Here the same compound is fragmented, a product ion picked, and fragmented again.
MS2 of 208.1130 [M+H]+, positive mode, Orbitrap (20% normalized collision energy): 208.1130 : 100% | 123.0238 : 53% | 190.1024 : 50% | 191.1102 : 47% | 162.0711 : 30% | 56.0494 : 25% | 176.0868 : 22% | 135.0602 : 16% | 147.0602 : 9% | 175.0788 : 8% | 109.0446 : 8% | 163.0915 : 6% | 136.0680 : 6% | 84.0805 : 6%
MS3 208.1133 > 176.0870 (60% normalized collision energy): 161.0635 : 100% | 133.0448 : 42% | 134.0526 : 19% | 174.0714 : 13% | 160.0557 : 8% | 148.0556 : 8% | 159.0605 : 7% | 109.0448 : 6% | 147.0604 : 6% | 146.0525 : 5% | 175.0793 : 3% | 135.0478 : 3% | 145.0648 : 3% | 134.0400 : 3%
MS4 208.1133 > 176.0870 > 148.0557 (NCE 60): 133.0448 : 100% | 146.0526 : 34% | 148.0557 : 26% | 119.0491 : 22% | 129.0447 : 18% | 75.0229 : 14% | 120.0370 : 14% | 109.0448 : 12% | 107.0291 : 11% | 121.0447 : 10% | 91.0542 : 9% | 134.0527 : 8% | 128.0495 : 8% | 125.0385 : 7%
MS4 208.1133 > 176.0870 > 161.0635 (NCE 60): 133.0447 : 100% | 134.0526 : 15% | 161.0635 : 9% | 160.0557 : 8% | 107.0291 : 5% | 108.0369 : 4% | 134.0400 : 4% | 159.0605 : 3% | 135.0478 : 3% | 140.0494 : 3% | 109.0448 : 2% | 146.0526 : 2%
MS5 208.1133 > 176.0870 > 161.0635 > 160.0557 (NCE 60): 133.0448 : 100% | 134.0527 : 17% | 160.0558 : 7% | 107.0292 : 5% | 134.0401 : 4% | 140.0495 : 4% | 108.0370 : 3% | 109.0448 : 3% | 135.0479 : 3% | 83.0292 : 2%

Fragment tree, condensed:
C12H15FNO+ -(CH4O)-> C11H11FN+ -(C2H4)-> C9H7FN+
C12H15FNO+ -(CH4O)-> C11H11FN+ -(CH3)-> C10H8FN+ -(H)-> C10H7FN+
Formula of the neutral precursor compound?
C12H14FNO
Proposed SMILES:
CCC(=NO)C(C)=Cc1ccc(F)cc1
